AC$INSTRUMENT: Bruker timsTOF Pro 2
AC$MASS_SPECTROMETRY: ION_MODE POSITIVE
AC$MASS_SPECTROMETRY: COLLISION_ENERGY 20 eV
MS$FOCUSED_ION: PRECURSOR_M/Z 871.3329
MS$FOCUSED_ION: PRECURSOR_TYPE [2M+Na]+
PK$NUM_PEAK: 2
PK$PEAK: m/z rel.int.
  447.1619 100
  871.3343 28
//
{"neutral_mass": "424.1722", "formula": "C20H23F3N4O3"}
